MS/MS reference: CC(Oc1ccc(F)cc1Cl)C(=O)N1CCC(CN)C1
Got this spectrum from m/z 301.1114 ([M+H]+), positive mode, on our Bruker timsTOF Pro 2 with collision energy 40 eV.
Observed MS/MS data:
ms2 <- data.frame(moz = c(68.051, 82.067, 83.074, 109.046, 111.105, 126.092, 156.127, 173.016),
  height = c(105, 468, 1000, 55, 60, 187, 105, 146),
  annotation = c("C4H6N+", "C5H8N+", "C5H9N+", "C7H6F+", "C7H13N+", "C7H12NO+", "C8H16N2O+", "C8H7ClFO+"))
Collision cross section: 165.4
